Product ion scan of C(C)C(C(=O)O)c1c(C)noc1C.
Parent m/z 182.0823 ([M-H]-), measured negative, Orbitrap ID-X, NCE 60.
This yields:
41.0028:999 67.0184:399 69.0340:353 81.0340:348 97.0653:82 95.0497:63 43.0185:22
